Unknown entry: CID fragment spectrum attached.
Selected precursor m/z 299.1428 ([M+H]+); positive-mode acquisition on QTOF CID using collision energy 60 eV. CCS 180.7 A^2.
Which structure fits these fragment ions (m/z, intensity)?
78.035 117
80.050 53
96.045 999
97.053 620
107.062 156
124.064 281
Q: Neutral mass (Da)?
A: 298.1351
Q: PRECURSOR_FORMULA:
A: C14H23N2O3S+
Q: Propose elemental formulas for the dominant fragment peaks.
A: 124.064 C6H8N2O+, 107.062 C6H7N2+, 96.045 C5H6NO+, 80.050 C5H6N+, 78.035 C5H4N+
Q: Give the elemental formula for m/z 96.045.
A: C5H6NO+
Q: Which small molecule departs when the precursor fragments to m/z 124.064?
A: C8H15O2S
Q: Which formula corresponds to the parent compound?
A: C14H22N2O3S
Q: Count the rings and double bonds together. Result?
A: 5
Q: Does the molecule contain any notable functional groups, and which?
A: aniline nitrogen, sulfonamide, pyridine
Q: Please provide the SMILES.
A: Cc1cc(NS(=O)(=O)CCC2CCCCC2)c[nH]c1=O
Q: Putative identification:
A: 2-cyclohexyl-N-(5-methyl-6-oxo-1,6-dihydropyridin-3-yl)ethane-1-sulfonamide
